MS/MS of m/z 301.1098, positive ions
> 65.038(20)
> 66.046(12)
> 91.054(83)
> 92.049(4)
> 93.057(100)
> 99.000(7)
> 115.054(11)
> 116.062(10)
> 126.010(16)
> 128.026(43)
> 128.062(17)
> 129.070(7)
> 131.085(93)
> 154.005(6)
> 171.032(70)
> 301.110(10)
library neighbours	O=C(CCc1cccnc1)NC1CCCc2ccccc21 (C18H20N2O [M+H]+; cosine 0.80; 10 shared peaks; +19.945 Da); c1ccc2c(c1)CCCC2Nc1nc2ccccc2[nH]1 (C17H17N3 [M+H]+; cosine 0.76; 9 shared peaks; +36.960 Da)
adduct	[M+H]+
neutral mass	300.1029
formula	C17H17ClN2O
groups	urea, benzene ring, aryl chloride
smiles	O=C(Nc1ccc(Cl)cc1)NC1CCCc2ccccc21
instrument	Orbitrap ID-X, MSn scans merged into one pseudo-MS2
collision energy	NCE 15/20/40/60 merged
